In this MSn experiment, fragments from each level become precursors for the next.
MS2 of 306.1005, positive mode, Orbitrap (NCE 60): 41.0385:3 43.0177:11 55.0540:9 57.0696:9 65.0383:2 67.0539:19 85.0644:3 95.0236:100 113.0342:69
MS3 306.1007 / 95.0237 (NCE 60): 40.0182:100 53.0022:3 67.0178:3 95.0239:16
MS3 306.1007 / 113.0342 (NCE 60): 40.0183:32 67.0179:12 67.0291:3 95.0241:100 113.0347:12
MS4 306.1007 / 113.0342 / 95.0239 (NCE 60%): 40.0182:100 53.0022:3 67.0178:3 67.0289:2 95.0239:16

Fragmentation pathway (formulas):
C15H17ClN3O2+, minus C11H14ClNO gives C4H3N2O+
ADDUCT	[M+H]+
FORMULA	C15H16ClN3O2
SMILES	O=C(Nc1cccc(Cl)c1)c1ccnn1C1CCOCC1
